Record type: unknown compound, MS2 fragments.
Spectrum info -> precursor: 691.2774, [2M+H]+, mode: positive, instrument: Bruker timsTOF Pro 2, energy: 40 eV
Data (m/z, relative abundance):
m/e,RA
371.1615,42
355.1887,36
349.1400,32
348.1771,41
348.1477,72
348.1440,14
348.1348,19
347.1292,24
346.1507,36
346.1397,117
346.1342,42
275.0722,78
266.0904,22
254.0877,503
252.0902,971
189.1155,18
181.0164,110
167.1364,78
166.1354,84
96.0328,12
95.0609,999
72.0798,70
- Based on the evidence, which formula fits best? C17H20ClN5O
- Report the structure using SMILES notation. CCCN(Cc1nnc(-c2ccccc2Cl)o1)Cc1c[nH]nc1C
